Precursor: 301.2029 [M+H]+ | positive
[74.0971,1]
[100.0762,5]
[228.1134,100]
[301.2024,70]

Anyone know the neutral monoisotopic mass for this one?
300.1950
Best-fit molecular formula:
C17H24N4O
Index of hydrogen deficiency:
8
Give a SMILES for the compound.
CC(C)N(C)C(=O)N1CCC(c2nc3ccccc3[nH]2)CC1
MS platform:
Bruker timsTOF Pro 2
Which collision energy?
20 eV
CCS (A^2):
172.3
